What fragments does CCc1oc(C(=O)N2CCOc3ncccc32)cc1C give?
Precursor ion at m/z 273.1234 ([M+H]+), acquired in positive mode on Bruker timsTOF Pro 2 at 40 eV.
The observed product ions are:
ion at 79.0545, 67 C6H7+
ion at 81.0701, 96 C6H9+
ion at 122.0369, 34 C7H6O2+
ion at 137.0606, 999 C8H9O2+
